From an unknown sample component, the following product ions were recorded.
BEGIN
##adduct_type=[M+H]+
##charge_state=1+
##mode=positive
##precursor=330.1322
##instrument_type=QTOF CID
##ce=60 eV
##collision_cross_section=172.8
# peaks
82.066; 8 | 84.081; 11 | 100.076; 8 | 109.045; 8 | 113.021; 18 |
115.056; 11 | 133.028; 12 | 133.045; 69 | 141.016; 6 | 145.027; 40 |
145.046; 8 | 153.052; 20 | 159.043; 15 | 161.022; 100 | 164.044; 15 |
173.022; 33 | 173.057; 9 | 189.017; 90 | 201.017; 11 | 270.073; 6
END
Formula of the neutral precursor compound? C16H18F3NO3. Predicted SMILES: c1c(C(F)(F)F)ccc(OCC=C)c1C(=O)N1CCC(O)CC1.
